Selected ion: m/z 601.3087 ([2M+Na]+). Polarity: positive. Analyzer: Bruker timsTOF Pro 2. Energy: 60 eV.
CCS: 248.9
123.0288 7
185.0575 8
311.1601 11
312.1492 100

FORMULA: C16H20FN3O
RDBE: 8
